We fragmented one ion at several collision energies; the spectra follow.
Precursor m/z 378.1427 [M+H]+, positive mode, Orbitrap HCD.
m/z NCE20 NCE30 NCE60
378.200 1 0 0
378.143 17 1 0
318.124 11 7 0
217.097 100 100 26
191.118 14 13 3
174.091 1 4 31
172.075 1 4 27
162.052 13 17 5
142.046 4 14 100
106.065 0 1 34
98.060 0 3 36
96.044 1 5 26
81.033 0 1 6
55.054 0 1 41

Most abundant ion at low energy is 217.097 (C12H13N2O2+); at high energy it is 142.046 (C7H6F2N+).
Fragments	318.124 C19H16N3O2+; 217.097 C12H13N2O2+; 191.118 C11H15N2O+; 174.091 C11H12NO+; 172.075 C11H10NO+; 162.052 C7H7F3N+; 142.046 C7H6F2N+; 106.065 C7H8N+
Formula	C19H18F3N3O2
Smiles	O=C(NCC1CC(=O)N(c2ccccc2)C1)Nc1ccccc1C(F)(F)F
